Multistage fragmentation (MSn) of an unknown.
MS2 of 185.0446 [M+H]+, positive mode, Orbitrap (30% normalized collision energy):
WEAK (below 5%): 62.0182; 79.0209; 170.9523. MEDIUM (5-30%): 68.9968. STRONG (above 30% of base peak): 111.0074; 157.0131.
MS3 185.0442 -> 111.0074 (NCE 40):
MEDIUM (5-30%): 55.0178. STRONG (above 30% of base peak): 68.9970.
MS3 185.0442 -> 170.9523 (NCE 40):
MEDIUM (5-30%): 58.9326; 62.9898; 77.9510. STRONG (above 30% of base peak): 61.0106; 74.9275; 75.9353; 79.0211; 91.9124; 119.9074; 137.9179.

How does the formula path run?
C8H9O5+ -(C3H6O2)-> C5H3O3+
Proposed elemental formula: C8H8O5
Elucidated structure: CCOc1cc(C(=O)O)oc(=O)c1
